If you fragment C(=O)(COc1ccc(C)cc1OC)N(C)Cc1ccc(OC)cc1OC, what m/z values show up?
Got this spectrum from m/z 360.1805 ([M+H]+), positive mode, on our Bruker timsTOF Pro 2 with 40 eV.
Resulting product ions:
151.0762 (999, C9H11O2+), 121.0656 (524, C8H9O+), 91.0550 (68, C7H7+), 136.0524 (27, C8H8O2+), 77.0393 (26, C6H5+)
